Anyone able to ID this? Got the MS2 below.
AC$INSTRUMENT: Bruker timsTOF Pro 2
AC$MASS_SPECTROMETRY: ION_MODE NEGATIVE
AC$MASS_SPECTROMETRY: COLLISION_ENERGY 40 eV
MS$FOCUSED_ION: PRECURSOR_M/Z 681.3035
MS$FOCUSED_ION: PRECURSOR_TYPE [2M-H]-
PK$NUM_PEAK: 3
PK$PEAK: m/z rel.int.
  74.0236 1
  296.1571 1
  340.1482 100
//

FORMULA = C16H21F2N3O3
GROUPS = carboxylic acid, amide, tertiary amine, benzene ring, piperazine, aryl fluoride
SMILES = CC(c1ccc(F)cc1F)N1CCN(CC(=O)NCC(=O)O)CC1
